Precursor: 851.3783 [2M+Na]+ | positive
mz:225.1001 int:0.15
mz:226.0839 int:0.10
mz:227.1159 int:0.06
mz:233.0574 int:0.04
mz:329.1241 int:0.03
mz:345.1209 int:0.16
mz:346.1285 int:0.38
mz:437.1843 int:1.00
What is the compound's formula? C26H26N2O3. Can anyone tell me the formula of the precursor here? C52H52N4NaO6+. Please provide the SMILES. O=C(Nc1ccccc1)C1CCN(C(=O)c2ccccc2OCc2ccccc2)CC1. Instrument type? Bruker timsTOF Pro 2. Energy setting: 60 eV. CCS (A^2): 276.5.
